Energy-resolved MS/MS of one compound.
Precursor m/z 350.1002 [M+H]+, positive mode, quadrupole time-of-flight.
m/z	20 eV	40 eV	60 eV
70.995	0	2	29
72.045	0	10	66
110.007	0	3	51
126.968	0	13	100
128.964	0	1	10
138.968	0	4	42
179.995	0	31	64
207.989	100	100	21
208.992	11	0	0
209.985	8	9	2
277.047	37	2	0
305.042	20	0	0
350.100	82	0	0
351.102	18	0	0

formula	C16H19N3O2S2
smiles	Cc1nc(-c2cccs2)sc1C(=O)N1CCCC1C(=O)N(C)C
